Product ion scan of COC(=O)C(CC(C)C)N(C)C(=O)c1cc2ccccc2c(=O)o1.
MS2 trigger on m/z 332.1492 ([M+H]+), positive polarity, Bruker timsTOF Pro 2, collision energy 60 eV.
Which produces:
m (5–30 %):
117.0341 [C8H5O+]	145.0290 [C9H5O2+]
s (> 30 %):
89.0389
Collision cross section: 176.6
